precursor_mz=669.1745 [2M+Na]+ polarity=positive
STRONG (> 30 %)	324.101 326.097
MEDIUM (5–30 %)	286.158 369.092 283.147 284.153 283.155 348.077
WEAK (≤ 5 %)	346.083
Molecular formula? C16H18ClNO4. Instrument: Bruker timsTOF Pro 2. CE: 20 eV. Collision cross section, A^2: 234.5.
